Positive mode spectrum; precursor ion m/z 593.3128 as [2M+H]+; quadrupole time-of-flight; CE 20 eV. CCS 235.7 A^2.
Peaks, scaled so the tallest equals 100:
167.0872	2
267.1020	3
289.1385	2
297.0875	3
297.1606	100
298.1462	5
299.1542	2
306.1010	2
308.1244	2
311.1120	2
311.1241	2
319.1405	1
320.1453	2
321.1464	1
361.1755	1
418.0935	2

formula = C18H20N2O2
fragments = 297.1606 C18H21N2O2+
name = 2-cyclopropyl-3-(3-phenoxypyrrolidine-1-carbonyl)-1H-pyrrole
smiles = O=C(c1cc[nH]c1C1CC1)N1CCC(Oc2ccccc2)C1
